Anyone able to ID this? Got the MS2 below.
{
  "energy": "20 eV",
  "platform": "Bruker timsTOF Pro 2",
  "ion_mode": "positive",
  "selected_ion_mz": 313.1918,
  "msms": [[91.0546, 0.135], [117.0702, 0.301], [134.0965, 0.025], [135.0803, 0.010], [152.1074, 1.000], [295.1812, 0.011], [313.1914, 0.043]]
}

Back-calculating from [M+H]+, 313.1918 - 1.0073 yields a neutral mass of 312.1845 Da.
Candidate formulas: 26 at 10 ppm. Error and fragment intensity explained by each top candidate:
C16H25FN2O3 -1.3 ppm, 100%
C19H24N2O2 +2.4 ppm, 100%
C12H21FN8O +7.3 ppm, 100%
C16H28N2O2S -8.4 ppm, 99%
Candidate C19H24N2O2 preferred (+2.4 ppm, RDBE 9); candidates such as C16H25FN2O3 achieve the same coverage only with more heteroatom kinds.
Fragment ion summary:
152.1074 C9H14NO+, loss of C10H11NO
117.0702 C9H9+, loss of C10H16N2O2
91.0546 C7H7+, loss of C12H18N2O2; benzyl/tropylium
Proposed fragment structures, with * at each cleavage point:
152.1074 *NC(CO)Cc1ccccc1
117.0702 *CCCc1ccccc1
The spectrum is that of 3-[(2S)-1-hydroxy-3-phenylpropan-2-yl]-1-(3-phenylpropyl)urea, C19H24N2O2, SMILES O=C(NCCCc1ccccc1)NC(CO)Cc1ccccc1.
